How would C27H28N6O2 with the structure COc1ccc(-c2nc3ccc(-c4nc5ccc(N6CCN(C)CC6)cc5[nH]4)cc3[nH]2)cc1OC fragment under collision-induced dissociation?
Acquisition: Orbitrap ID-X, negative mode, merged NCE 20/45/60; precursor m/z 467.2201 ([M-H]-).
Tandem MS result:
- s (above 30% of base peak): 409.177 [C24H21N6O-], 437.171 [C25H21N6O2-], 467.218 [C27H27N6O2-]
- m (5-30%): 381.182 [C23H21N6-], 423.192 [C25H23N6O-], 451.187 [C26H23N6O2-], 452.195 [C26H24N6O2-]
